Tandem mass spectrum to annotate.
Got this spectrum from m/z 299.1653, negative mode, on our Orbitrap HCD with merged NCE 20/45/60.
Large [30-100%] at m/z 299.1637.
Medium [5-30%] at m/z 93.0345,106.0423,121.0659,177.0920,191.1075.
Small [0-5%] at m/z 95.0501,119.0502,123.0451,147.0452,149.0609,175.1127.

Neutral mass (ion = [M-H]-): 299.1653 + 1.0073 = 300.1726 Da.
Neutral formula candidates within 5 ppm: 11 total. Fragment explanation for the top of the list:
C19H24O3 +0.1 ppm, 100%
C10H26FN4O3P -0.3 ppm, 60%
C9H22F2N6O3 +1.4 ppm, 58%
C13H25N4O2P +3.5 ppm, 100%
C16H25FO4 -3.7 ppm, 97%
Result: C19H24O3 (+0.1 ppm, RDBE 8). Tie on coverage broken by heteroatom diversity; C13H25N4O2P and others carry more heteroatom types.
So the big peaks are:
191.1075 C12H15O2-, loss of C7H8O
177.0920 C11H13O2-, loss of C8H10O
121.0659 C8H9O-, loss of C11H14O2
106.0423 C7H6O-, loss of C12H17O2
93.0345 C6H5O-, loss of C13H18O2
Natural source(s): Parthenocissus tricuspidata, Acer maximowiczianum, Centrolobium tomentosum, Centrolobium sclerophyllum and 4 more
Our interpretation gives (+)-Centrolobol (C19H24O3): c1cc(CCCCC(O)CCc2ccc(O)cc2)ccc1O
